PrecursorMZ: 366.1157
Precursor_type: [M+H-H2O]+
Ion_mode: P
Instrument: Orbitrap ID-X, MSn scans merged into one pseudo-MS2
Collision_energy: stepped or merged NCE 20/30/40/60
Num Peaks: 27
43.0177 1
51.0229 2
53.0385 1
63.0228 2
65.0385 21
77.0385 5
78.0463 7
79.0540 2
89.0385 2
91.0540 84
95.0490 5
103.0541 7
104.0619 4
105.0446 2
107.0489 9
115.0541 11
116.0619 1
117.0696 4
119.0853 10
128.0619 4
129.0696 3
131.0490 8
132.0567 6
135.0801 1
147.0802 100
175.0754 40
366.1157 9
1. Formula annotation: C21H21NO4S
2. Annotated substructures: amide, alcohol, methoxy, benzene ring, furan, thiophene
3. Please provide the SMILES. COc1ccccc1C1(C(=O)NCC(O)(c2ccoc2)c2cccs2)CC1
